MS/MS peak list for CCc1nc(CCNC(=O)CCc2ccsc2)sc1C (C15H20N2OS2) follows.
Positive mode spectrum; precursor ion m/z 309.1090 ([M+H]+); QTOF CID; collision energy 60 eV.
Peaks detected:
# mz	Intensity %	Annotation
156.065	5
154.069	100	C8H12NS+
142.069	27	C7H12NS+
141.042	5
139.046	94	C7H9NS+
138.038	20	C7H8NS+
127.046	11	C6H9NS+
126.038	3	C6H8NS+
111.027	10	C6H7S+
101.042	11
99.007	3
97.011	59	C5H5S+
86.018	4
85.011	5	C4H5S+
70.995	4
67.054	6
